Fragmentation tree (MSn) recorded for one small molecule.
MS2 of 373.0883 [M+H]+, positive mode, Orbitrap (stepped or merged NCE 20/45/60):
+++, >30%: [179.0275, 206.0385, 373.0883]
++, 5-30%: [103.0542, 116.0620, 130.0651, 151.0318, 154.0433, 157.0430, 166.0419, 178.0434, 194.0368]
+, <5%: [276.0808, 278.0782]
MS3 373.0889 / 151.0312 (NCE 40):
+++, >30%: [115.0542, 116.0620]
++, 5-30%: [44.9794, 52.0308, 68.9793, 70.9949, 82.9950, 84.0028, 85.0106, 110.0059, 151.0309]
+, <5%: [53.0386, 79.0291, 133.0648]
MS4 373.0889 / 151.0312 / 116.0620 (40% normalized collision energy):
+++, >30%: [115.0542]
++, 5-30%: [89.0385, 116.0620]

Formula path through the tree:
C18H18ClN4OS+, minus C9H10N4OS gives C9H8Cl+, minus Cl gives C9H8+
{"formula": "C18H17ClN4OS", "smiles": "CCc1csc(-n2cc(C(=O)N3CCc4c(Cl)cccc4C3)cn2)n1"}
